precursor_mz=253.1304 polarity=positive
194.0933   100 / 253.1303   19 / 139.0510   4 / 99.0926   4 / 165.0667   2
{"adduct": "[M+H]+", "formula": "C11H16N4O3", "smiles": "CNC(=O)CN1CCN(C(=O)c2ccon2)CC1", "name": "N-methyl-2-[4-(1,2-oxazole-3-carbonyl)piperazin-1-yl]acetamide", "instrument": "Bruker timsTOF Pro 2", "collision_energy": "20 eV", "ccs": "159.4"}
